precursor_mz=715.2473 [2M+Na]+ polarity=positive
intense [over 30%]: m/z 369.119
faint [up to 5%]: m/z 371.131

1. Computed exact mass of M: 346.1293
2. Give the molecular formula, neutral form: C19H17F3N2O
3. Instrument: Bruker timsTOF Pro 2
4. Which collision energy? 20 eV
5. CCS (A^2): 249.3
